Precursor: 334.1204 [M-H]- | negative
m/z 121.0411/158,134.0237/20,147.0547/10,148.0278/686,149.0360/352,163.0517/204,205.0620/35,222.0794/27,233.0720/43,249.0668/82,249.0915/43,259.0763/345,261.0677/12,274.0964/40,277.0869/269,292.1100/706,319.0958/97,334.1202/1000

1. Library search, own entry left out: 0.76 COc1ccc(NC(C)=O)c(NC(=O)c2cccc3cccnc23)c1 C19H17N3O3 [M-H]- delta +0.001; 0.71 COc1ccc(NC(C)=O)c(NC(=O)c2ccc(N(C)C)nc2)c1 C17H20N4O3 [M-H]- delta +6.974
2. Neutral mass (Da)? 335.1270
3. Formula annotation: C19H17N3O3
4. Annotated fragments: 319.0958 C18H13N3O3-, 292.1100 C17H14N3O2-, 163.0517 C8H7N2O2-
5. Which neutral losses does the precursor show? CH3 (a methyl radical) to 319.0958; C2H2O (ketene) to 292.1100
6. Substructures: amide, methoxy, benzene ring, pyridine
7. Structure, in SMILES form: COc1ccc(NC(C)=O)c(NC(=O)c2nccc3ccccc23)c1
8. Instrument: Bruker timsTOF Pro 2
9. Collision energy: stepped 20/40/60 eV
10. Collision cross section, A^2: 184.1
